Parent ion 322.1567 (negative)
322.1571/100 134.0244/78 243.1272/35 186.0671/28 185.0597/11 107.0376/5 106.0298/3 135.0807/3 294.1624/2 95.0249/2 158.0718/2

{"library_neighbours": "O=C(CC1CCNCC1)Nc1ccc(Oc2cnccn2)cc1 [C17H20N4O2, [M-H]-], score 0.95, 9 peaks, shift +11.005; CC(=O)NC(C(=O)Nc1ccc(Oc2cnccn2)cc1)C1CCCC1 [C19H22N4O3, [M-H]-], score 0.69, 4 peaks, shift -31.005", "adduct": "[M-H]-", "candidate_formulas": "C19H21N3O2 (+1.9 ppm), C17H26NO3P (-3.3 ppm), C13H23F2N3O4 (-5.2 ppm); 27 CHNOPSFCl formulas within 10 ppm", "formula": "C19H21N3O2", "fragments": "243.1272 C15H17NO2-, 186.0671 C10H8N3O-, 134.0244 C7H4NO2-, 107.0376 C6H5NO-, 106.0298 C6H4NO-", "groups": "amide; benzene ring", "smiles": "c1cc(NC(=O)CC2CC3CCC2C3)ccc1Oc1cnccn1", "instrument": "Bruker timsTOF Pro 2", "collision_energy": "40 eV", "ccs": "189.1"}
